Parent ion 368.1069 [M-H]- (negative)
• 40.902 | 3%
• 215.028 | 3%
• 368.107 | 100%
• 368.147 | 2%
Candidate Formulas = C16H23ClF3NOS (+0.2 ppm), C11H20F5N3O3S (-1.0 ppm), C19H19N3O3S (-1.5 ppm), C20H20NO4P (+3.2 ppm); 52 CHNOPSFCl formulas within 5 ppm
Formula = C19H19N3O3S
Groups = amide, benzene ring, piperidine, furan, thiazole
Smiles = C1(C(=O)Nc2nc(-c3cc4ccccc4o3)cs2)CCN(C(C)=O)CC1
Instrument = Orbitrap ID-X
Collision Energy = NCE 20
